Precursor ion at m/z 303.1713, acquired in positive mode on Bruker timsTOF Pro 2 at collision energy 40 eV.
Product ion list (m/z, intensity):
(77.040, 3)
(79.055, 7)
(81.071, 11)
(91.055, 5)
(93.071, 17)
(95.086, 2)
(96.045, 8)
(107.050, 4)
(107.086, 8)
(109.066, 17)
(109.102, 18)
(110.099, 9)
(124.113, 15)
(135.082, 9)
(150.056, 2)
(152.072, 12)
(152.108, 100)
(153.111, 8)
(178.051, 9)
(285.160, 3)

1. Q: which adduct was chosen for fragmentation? [M+H]+
2. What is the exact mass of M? 302.1630
3. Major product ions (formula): 152.108 C9H14NO+; 152.072 C8H10NO2+; 124.113 C8H14N+; 110.099 C7H12N+; 109.102 C8H13+; 109.066 C7H9O+; 93.071 C7H9+; 81.071 C6H9+
4. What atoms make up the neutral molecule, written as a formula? C17H22N2O3
5. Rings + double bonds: 8
6. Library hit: 2-{8-azabicyclo[3.2.1]octan-3-yl}-N-(2,3-dihydro-1,4-benzodioxin-5-yl)acetamide
7. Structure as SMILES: O=C(CC1CC2CCC(C1)N2)Nc1cccc2c1OCCO2
